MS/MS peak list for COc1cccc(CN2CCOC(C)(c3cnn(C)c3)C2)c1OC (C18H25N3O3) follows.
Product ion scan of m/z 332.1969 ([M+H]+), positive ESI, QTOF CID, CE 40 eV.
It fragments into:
productMz:91.0550 I:0.09 id:C7H7+; productMz:121.0658 I:0.03 id:C8H9O+; productMz:123.0814 I:0.03 id:C8H11O+; productMz:135.0451 I:0.08 id:C8H7O2+; productMz:136.0528 I:1.00; productMz:151.0765 I:0.13 id:C9H11O2+
Ion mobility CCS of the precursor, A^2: 174.2
